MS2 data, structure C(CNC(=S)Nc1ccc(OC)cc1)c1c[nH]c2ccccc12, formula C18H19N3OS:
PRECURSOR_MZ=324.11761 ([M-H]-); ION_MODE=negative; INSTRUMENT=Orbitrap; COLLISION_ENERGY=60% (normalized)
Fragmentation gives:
Intense (> 30 %) | 132.03201
Moderate (5–30 %) | 159.09178 / 147.05542 / 107.03691 / 57.97503
Faint (≤ 5 %) | 129.05748
